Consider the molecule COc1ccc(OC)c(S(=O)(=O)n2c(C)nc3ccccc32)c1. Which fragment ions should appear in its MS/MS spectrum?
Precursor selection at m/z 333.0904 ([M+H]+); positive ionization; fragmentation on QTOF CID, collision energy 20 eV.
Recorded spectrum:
77.039=4  79.055=2  94.042=3  105.034=4  107.049=15  109.065=59  125.060=3  137.060=97  153.055=16  195.023=5  201.022=47  333.091=100
CCS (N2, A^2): 168.8
